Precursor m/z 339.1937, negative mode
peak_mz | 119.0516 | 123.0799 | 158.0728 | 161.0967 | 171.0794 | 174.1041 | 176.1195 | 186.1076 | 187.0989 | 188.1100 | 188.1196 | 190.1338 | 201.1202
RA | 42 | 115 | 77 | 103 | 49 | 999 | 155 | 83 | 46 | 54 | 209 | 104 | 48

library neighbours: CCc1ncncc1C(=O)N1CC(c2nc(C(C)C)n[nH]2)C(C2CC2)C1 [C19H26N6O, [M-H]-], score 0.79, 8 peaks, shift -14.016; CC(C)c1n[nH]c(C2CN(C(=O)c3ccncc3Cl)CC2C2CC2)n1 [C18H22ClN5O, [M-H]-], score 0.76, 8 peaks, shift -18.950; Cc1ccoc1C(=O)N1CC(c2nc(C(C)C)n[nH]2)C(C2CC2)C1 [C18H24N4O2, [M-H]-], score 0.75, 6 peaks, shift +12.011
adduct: [M-H]-
candidate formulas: C18H24N6O (-0.5 ppm), C13H24F4N6 (+3.3 ppm), C15H30F2N2O2S (+4.0 ppm), C17H28F4O2 (-4.6 ppm); 32 CHNOPSFCl formulas within 10 ppm
formula: C18H24N6O
fragments: 190.1338 C11H16N3-; 188.1196 C11H14N3-; 187.0989 C10H11N4-; 176.1195 C10H14N3-; 174.1041 C10H12N3-; 158.0728 C9H8N3-; 123.0799 C8H11O-; 119.0516 C8H7O-
rdbe: 10
smiles: Cc1ccc(C(=O)N2CC(c3nc(C(C)C)n[nH]3)C(C3CC3)C2)nn1
instrument: Bruker timsTOF Pro 2
collision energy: 60 eV
ccs: 198.8
